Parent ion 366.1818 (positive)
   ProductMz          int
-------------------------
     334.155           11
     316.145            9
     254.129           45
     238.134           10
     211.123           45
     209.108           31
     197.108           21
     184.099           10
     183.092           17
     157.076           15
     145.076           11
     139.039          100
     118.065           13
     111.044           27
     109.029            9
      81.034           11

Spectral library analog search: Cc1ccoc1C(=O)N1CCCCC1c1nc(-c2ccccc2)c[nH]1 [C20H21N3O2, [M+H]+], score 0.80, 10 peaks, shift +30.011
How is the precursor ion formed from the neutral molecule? [M+H]+
Formulas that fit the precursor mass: C16H26F3N3OS (-0.9 ppm), C21H23N3O3 (+1.6 ppm), C17H29ClFNO4 (-6.5 ppm), C18H24F5NO (-9.0 ppm); 55 CHNOPSFCl formulas within 10 ppm
Which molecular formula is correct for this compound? C21H23N3O3
Structure, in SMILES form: c1ccc(-c2c[nH]c(C3CCCCN3C(=O)c3ccc(COC)o3)n2)cc1
Instrument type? Bruker timsTOF Pro 2
CE: 40 eV
Collision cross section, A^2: 193.4
